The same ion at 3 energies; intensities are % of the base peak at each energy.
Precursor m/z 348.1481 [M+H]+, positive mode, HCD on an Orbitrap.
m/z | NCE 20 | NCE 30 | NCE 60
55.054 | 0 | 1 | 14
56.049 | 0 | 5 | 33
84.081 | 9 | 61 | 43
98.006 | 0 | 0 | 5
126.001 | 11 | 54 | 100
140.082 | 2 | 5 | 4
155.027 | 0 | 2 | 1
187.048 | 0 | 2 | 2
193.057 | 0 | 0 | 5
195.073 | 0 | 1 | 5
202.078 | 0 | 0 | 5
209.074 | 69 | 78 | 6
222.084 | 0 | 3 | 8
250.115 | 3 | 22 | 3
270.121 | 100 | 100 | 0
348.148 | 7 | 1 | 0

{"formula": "C16H21N5O2S", "smiles": "Cc1ncsc1C(=O)N1CCCC(Oc2nccnc2N(C)C)C1"}
